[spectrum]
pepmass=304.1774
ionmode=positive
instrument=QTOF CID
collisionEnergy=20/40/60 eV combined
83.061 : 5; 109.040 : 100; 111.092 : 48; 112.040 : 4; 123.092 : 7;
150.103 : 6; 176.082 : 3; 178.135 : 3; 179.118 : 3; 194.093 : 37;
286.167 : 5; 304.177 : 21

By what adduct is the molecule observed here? [M+H]+
Assigned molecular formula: C15H21N5O2
Structural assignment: Cc1nn(C)c(C)c1C1OCCC1NC(=O)c1ccnn1C
